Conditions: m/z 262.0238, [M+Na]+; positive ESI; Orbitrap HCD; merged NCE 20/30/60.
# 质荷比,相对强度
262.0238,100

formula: C11H10ClNO3
